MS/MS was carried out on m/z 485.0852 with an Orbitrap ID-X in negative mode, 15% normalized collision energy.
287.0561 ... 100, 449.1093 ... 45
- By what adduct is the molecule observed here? [M+Cl]-
- Which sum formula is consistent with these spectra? C21H22O11
- Identify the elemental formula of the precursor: C21H22ClO11-
- Assigned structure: O=C1CC(c2ccc(O)c(O)c2)Oc2cc(OC3OC(CO)C(O)C(O)C3O)cc(O)c21
- What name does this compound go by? Eriodictyol-7-O-glucoside
